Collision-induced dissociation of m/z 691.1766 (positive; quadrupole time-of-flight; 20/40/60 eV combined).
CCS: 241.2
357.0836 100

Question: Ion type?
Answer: [2M+Na]+
Question: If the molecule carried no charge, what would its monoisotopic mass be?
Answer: 334.0941
Question: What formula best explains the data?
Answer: C14H14F4N2O3
Question: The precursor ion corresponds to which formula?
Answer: C28H28F8N4NaO6+
